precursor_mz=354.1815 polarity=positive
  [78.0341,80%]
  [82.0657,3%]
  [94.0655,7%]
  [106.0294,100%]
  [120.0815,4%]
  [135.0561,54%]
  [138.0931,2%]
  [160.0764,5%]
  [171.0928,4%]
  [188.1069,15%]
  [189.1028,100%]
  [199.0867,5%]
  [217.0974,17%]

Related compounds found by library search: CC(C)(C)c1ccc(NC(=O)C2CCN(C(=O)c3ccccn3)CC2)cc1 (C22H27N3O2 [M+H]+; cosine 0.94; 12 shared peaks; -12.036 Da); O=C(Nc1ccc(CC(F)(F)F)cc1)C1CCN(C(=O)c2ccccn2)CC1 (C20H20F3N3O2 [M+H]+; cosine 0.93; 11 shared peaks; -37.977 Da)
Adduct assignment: [M+H]+
Assigned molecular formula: C20H23N3O3
What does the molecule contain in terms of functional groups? amide, alcohol, benzene ring, pyridine, piperidine
Proposed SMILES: O=C(Nc1ccc(CCO)cc1)C1CCN(C(=O)c2ccccn2)CC1
Which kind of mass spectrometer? Bruker timsTOF Pro 2
Collision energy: 40 eV
CCS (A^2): 180.7
